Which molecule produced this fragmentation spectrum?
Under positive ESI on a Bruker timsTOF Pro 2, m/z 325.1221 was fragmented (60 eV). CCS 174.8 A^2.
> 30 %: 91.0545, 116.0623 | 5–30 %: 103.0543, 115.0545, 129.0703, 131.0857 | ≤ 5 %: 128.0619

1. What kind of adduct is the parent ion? [M+H]+
2. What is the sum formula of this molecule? C15H20N2O4S
3. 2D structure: NC(=O)C1COCCN1S(=O)(=O)c1ccc2c(c1)CCCC2
